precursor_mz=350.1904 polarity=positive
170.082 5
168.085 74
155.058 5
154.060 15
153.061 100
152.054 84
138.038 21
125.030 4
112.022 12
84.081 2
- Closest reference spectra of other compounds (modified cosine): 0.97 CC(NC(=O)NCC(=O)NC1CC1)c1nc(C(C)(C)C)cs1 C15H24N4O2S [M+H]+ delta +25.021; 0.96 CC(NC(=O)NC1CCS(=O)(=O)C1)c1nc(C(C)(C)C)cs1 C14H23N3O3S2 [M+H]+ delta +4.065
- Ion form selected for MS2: [M+H]+
- Give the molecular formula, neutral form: C18H27N3O2S
- In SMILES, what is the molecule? CC(NC(=O)C1CC(=O)N(CC2CC2)C1)c1nc(C(C)(C)C)cs1
- Name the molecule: N-[1-(4-tert-butyl-1,3-thiazol-2-yl)ethyl]-1-(cyclopropylmethyl)-5-oxopyrrolidine-3-carboxamide
- Instrument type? Bruker timsTOF Pro 2
- CE: 60 eV
- Collision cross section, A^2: 184.7
